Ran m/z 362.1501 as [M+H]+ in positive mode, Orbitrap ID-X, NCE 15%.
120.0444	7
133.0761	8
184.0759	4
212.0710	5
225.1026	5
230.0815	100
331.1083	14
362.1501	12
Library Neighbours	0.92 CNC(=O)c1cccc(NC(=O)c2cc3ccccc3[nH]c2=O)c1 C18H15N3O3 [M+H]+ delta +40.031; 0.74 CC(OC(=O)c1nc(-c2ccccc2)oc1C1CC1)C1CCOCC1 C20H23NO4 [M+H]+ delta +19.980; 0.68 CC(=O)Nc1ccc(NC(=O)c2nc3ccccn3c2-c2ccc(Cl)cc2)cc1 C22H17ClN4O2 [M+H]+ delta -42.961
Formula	C21H19N3O3
Fragments	331.1083 C20H15N2O3+; 133.0761 C8H9N2+; 120.0444 C7H6NO+
Smiles	c1ccccc1-c1nc(C(=O)Nc2cccc(C(=O)NC)c2)c(C2CC2)o1
